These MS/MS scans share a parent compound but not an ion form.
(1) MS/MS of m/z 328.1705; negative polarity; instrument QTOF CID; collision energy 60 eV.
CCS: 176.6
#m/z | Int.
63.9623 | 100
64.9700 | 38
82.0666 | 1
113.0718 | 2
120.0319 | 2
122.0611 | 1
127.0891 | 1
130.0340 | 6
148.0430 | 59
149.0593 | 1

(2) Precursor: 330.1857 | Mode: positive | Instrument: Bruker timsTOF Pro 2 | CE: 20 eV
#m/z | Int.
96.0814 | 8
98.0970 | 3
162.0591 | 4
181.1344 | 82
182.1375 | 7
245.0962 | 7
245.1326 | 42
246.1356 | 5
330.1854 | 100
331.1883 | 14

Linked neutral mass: 329.1778 from 328.1705 as [M-H]-; 329.1784 from 330.1857 as [M+H]+
What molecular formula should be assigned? C15H27N3O3S
Exercise: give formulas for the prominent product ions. from the [M+H]+ precursor, 245.1326 C11H21N2O2S+, 245.0962 C10H17N2O3S+, 181.1344 C10H17N2O+, 162.0591 C6H12NO2S+, 96.0814 C6H10N+
Give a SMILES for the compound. C1(S(=O)(=O)NC2CCCC2)CCCN(CC(=O)NC2CC2)C1
